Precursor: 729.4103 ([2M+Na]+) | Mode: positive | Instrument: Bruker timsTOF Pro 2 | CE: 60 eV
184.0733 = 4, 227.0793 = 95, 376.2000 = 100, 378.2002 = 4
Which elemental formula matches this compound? C21H27N3O2
Structure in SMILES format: CC(=O)Nc1cccc(C(C)NC(=O)N(C)C(C)c2ccc(C)cc2)c1
